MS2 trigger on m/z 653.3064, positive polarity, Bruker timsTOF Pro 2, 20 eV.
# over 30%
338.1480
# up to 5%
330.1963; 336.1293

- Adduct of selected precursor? [2M+Na]+
- Assigned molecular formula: C17H21N3O3
- Annotate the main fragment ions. 338.1480 C17H21N3NaO3+
